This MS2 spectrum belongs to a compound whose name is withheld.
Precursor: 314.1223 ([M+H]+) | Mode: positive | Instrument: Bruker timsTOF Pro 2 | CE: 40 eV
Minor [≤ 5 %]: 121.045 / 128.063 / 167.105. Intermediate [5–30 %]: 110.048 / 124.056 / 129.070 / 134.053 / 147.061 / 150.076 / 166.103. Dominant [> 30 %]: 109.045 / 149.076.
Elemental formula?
C15H20FNO3S
Top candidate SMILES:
O=S(=O)(CCC)CC(=O)NCC1(c2cccc(F)c2)CC1
Compound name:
N-{[1-(3-fluorophenyl)cyclopropyl]methyl}-2-(propane-1-sulfonyl)acetamide
